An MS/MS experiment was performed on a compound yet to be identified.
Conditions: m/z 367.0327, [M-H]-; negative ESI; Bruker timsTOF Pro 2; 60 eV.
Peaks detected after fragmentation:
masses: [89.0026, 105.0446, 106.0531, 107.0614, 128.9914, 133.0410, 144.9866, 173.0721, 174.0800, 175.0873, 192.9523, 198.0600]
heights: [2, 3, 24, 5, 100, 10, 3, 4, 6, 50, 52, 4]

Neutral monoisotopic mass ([M-H]-): 367.0327 + 1.0073 = 368.0400 Da
Mass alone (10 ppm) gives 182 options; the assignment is C16H14ClFN2O3S, error +0.6 ppm, RDBE 10.
Assigned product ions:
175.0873 C10H11N2O-, loss of C6H2ClFO2S
174.0800 C10H10N2O-, loss of C6H3ClFO2S
133.0410 C7H5N2O-, loss of C9H8ClFO2S
128.9914 C6H3ClF-, loss of C10H10N2O3S
107.0614 C6H7N2-, loss of C10H6ClFO3S
Each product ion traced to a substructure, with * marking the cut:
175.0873 *Nc1ccc(NC(=O)C2CC2)cc1
174.0800 *Nc1ccc(NC(=O)C2CC2)cc1
133.0410 *Nc1ccc(NC(*)=O)cc1
128.9914 *c1ccc(F)c(Cl)c1
Result: N-[4-(3-chloro-4-fluorobenzenesulfonamido)phenyl]cyclopropanecarboxamide | C16H14ClFN2O3S | C1CC1C(=O)Nc1ccc(NS(=O)(=O)c2ccc(F)c(Cl)c2)cc1
